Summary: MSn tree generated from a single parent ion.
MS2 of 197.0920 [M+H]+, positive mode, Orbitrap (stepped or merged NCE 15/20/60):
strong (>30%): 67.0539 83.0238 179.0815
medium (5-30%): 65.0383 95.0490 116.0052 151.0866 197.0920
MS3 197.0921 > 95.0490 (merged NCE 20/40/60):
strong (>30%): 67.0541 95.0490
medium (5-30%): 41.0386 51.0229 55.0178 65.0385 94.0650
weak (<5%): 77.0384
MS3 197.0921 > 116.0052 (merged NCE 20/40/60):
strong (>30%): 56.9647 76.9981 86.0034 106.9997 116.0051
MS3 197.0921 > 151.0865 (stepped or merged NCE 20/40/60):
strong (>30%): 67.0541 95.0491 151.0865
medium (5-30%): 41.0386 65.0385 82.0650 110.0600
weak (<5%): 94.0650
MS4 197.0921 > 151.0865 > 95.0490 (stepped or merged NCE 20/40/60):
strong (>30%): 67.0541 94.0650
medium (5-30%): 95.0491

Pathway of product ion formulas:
C9H13N2O3+ -(C3H6N2O2)-> C6H7O+
C9H13N2O3+ -(CH2O2)-> C8H11N2O+ -(C2H4N2)-> C6H7O+
1. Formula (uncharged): C9H12N2O3
2. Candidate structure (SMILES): c1(C2C(C(=O)O)C2(C)C)nc(C)no1
